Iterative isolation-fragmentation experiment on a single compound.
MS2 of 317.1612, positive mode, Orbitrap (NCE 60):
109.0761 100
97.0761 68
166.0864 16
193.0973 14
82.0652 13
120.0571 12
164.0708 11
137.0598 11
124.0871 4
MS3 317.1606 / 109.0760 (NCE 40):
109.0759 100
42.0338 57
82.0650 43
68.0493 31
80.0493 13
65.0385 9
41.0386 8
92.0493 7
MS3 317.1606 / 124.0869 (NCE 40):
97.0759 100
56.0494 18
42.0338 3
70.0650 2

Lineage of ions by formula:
C16H21N4O3+, minus C10H12N2O3 gives C6H9N2+
C16H21N4O3+, minus C10H11NO3 gives C6H10N3+
Q: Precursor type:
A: [M+H]+
Q: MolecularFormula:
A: C16H20N4O3
Q: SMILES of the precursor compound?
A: COc1ccc(C=NNC(=O)Cn2nc(C)cc2C)c(OC)c1
